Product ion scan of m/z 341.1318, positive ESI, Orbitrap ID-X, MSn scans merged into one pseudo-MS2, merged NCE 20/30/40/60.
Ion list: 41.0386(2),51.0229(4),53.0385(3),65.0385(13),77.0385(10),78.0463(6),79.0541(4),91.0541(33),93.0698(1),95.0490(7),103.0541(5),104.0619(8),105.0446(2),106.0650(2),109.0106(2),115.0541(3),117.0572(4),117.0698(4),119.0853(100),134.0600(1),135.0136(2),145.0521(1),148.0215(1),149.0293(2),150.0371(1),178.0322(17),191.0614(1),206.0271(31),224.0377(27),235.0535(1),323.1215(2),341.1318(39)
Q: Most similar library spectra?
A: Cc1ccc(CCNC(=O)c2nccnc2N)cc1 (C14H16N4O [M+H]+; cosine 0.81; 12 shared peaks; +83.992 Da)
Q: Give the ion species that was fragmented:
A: [M+H]+
Q: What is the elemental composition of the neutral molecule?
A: C19H20N2O2S
Q: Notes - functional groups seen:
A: amide; benzene ring; pyridine; thiophene
Q: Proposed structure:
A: c1(C)ccc(C)c(CNC(=O)c2c(C)sc3ccn(C)c(=O)c23)c1
Q: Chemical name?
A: N-[(2,5-DIMETHYLPHENYL)METHYL]-2,5-DIMETHYL-4-OXO-4H,5H-THIENO[3,2-C]PYRIDINE-3-CARBOXAMIDE
